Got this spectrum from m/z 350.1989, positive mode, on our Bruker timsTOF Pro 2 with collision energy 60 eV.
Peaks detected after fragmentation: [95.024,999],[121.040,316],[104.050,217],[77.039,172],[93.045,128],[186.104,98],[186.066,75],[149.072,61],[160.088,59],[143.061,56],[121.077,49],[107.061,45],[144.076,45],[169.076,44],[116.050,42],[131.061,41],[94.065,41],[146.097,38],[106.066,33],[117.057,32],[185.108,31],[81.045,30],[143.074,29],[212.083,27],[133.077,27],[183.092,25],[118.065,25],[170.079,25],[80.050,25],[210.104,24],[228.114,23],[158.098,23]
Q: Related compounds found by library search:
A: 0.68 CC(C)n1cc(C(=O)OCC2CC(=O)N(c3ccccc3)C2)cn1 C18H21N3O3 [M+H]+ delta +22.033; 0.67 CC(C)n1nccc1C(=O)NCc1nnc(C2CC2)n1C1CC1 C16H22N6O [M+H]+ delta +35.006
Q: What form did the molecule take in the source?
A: [M+H]+
Q: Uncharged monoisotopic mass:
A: 349.1903
Q: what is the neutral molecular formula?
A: C20H23N5O
Q: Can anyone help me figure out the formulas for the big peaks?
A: 121.040 C6H5N2O+, 104.050 C7H6N+, 95.024 C4H3N2O+, 93.045 C5H5N2+, 77.039 C6H5+
Q: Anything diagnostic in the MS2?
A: 77.039 = phenyl
Q: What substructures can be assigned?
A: amide; benzene ring; pyrazole
Q: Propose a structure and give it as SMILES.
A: CC(C)c1c(NC(=O)c2ccnn2C2CCC2)cnn1-c1ccccc1
